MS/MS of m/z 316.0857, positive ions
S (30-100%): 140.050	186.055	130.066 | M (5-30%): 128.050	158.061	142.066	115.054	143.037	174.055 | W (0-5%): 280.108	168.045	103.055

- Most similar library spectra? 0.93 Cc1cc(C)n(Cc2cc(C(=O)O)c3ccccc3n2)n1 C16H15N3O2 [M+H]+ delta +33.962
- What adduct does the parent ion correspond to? [M+H]+
- Neutral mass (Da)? 315.0775
- Formulas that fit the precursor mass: C16H14ClN3O2 (+3.1 ppm), C11H20ClFNO4P (-5.8 ppm), C8H15F2N5O4S (-9.1 ppm); 54 CHNOPSFCl formulas within 10 ppm
- Write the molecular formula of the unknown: C16H14ClN3O2
- Name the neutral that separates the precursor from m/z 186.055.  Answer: C5H7ClN2
- Identify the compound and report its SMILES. Cc1nn(Cc2cc(C(=O)O)c3ccccc3n2)c(C)c1Cl
- Known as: 2-[(4-chloro-3,5-dimethyl-1H-pyrazol-1-yl)methyl]quinoline-4-carboxylic acid
- MS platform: Bruker timsTOF Pro 2
- Energy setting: 40 eV
- CCS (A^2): 172.4
